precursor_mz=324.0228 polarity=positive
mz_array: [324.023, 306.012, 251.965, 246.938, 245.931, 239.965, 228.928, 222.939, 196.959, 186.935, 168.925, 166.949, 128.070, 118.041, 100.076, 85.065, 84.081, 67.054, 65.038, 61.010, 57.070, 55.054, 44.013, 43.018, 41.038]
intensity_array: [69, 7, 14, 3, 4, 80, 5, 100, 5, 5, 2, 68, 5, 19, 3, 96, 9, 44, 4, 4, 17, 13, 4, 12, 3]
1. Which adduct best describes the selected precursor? [M+H]+
2. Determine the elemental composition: C14H14BrNO3
3. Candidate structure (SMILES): O=C(NCC1CCCO1)c1cc2cc(Br)ccc2o1
4. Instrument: Orbitrap ID-X
5. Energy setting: merged NCE 20/30/60
